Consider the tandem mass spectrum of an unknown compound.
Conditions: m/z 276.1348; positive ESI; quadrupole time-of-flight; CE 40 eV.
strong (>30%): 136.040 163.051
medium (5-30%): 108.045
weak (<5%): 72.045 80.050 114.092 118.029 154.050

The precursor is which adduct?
[M+H]+
Give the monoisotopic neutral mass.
275.1270
Ion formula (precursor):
C14H18N3O3+
What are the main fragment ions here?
163.051 C8H7N2O2+, 114.092 C6H12NO+, 108.045 C6H6NO+, 80.050 C5H6N+, 72.045 C3H6NO+
m/z 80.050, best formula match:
C5H6N+
Interpret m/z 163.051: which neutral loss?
C6H11NO
Elemental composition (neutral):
C14H17N3O3
Degree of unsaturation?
8
Annotated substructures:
ester; amide; pyridine; imidazole
SMILES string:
CC(C)NC(=O)CCOC(=O)c1ccn2cncc2c1
